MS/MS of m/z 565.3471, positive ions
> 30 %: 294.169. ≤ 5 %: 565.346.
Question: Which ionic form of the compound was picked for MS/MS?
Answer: [2M+Na]+
Question: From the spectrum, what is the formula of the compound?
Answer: C14H25NO4
Question: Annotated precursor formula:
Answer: C28H50N2NaO8+
Question: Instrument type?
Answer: Bruker timsTOF Pro 2
Question: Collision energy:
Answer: 20 eV
Question: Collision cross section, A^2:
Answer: 237.2
